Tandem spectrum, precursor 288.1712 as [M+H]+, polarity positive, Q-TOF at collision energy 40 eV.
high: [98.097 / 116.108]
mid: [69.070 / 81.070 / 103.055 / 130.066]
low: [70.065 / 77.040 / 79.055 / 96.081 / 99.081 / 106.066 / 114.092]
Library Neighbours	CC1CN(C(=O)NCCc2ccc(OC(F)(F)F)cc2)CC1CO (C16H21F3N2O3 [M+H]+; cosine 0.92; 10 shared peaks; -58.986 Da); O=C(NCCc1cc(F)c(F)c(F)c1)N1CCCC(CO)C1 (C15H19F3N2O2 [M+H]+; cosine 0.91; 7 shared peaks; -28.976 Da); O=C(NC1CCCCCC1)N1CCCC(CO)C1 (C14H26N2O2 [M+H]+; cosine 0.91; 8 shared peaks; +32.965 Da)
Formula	C16H21N3O2
Groups	alcohol; nitrile; urea; benzene ring; piperidine
Smiles	OCC1CCN(C(=O)NCCc2cccc(C#N)c2)CC1
Name	N-[2-(3-cyanophenyl)ethyl]-4-(hydroxymethyl)piperidine-1-carboxamide
